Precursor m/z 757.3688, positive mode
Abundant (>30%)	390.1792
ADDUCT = [2M+Na]+
NEUTRAL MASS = 367.1896
FORMULA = C21H25N3O3
INSTRUMENT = Bruker timsTOF Pro 2
COLLISION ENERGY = 40 eV
CCS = 282.0
